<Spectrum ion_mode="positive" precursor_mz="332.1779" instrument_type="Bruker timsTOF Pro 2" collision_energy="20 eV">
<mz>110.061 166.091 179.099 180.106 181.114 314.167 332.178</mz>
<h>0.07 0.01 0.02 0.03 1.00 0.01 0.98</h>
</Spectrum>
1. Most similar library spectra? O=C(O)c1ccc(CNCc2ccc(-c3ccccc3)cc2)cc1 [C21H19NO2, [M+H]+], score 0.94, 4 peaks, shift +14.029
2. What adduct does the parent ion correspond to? [M+H]+
3. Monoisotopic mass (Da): 331.1696
4. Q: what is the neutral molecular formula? C18H22FN3O2
5. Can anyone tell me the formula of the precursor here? C18H23FN3O2+
6. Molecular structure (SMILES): Cc1noc(C)c1CCC(=O)N1CCCN(C)c2ccc(F)cc21
